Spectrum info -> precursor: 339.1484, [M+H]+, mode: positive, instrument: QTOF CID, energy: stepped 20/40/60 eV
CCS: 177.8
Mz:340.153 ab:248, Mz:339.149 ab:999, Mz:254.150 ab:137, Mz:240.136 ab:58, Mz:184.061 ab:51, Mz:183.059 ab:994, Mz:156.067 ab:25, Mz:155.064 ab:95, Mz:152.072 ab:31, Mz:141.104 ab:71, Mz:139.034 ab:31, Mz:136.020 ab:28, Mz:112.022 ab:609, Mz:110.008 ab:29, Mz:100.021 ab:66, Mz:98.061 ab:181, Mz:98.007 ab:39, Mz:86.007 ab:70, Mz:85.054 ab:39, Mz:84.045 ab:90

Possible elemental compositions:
C15H22N4O3S (-0.4 ppm), C15H25ClF2N2S (+4.8 ppm), C15H19FN4O4 (+6.2 ppm), C9H22ClF3N6O2 (-9.9 ppm); 53 CHNOPSFCl formulas within 10 ppm
Based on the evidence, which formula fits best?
C15H22N4O3S
Key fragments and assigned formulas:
254.150 C12H20N3O3+, 183.059 C8H11N2OS+, 155.064 C7H11N2S+, 141.104 C7H13N2O+, 112.022 C5H6NS+, 98.061 C5H8NO+, 86.007 C3H4NS+, 84.045 C4H6NO+
In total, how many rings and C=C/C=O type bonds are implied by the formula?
7
What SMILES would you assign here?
NC(=O)C1CCCN(C(=O)CN2CCOC(c3nccs3)C2)C1
